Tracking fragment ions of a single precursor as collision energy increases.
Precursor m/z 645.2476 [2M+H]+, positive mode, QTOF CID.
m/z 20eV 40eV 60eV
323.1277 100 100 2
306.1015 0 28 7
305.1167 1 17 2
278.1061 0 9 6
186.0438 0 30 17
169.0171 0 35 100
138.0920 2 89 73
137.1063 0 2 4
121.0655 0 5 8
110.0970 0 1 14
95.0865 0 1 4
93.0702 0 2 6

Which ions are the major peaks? 305.1167 C15H18ClN4O+; 186.0438 C7H9ClN3O+; 169.0171 C7H6ClN2O+; 138.0920 C8H12NO+; 110.0970 C7H12N+
Best-fit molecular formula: C15H19ClN4O2
Structure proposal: C1CC(=O)NC(C2CC2)C1NC(=O)c1[nH]nc(C2CC2)c1Cl
Compound: 4-chloro-3-cyclopropyl-N-[(2S,3R)-2-cyclopropyl-6-oxopiperidin-3-yl]-1H-pyrazole-5-carboxamide
